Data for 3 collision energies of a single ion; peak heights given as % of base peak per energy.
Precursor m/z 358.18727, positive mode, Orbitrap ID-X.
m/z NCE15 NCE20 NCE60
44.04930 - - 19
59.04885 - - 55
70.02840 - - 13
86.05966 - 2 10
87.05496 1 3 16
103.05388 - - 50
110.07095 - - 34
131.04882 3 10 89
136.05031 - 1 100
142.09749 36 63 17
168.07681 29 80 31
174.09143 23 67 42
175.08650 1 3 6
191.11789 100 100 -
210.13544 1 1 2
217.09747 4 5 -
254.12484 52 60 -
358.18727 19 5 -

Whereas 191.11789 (C11H15N2O+) is the most intense fragment under gentle conditions, 136.05031 (C6H6N3O+) prevails under harsh ones.
What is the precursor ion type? [M+H]+
State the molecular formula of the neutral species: C18H23N5O3
Structure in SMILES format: C(=O)(Nc1ccn(CCOC)n1)N1CCNC(=O)CC1c1ccccc1
